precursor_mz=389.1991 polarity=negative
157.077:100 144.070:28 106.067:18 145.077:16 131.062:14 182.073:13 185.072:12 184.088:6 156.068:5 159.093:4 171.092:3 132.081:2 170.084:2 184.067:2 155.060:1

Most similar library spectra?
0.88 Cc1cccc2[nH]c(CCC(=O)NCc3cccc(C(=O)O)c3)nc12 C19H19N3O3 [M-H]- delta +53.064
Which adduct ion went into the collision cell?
[M-H]-
Write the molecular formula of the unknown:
C23H26N4O2
Annotate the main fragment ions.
157.077 C10H9N2-; 145.077 C9H9N2-; 144.070 C9H8N2-; 131.062 C8H7N2-; 106.067 C7H8N-
Does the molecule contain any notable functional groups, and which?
amide; lactam; benzene ring; imidazole
What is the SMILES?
Cc1ccc(N2CCCC(NC(=O)CCc3nc4c(C)cccc4[nH]3)C2=O)cc1
Identity:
3-(4-methyl-1H-1,3-benzodiazol-2-yl)-N-[1-(4-methylphenyl)-2-oxopiperidin-3-yl]propanamide
Which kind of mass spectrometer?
Bruker timsTOF Pro 2
Which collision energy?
60 eV
CCS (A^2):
195.1
